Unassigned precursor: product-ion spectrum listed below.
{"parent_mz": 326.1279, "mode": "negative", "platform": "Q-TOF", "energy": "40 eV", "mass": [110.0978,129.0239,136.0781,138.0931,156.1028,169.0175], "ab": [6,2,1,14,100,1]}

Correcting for [M-H]-, the parent compound comes out at 326.1279 + 1.0073 = 327.1352 Da.
Of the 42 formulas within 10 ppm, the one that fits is C15H22ClN3O3 (+0.6 ppm, RDBE 6).
Key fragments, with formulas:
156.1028 C8H14NO2-, loss of C7H7ClN2O
138.0931 C8H12NO-, loss of C7H9ClN2O2
110.0978 C7H12N-, loss of C8H9ClN2O3
Observed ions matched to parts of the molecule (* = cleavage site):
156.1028 *N1CCCCC1CCC(=O)O
110.0978 *CCC1CCCCN1*
Match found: C15H22ClN3O3 / O=C(Cn1nc(C)c(Cl)c1C)N1CCCCC1CCC(=O)O
